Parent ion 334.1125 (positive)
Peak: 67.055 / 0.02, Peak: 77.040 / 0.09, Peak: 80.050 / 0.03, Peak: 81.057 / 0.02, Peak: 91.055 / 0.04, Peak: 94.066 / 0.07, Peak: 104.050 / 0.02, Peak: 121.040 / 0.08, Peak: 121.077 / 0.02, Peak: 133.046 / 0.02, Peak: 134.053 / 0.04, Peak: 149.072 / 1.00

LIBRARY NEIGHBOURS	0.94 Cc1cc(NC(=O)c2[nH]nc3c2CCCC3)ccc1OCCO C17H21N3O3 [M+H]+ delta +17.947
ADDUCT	[M+H]+
FORMULA	C17H17ClFN3O
NAME	N-[(1R,2S)-2-(2-chloro-6-fluorophenyl)cyclopropyl]-4,5,6,7-tetrahydro-2H-indazole-3-carboxamide
SMILES	O=C(NC1CC1c1c(F)cccc1Cl)c1[nH]nc2c1CCCC2
INSTRUMENT	Bruker timsTOF Pro 2
COLLISION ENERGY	60 eV
CCS	177.4
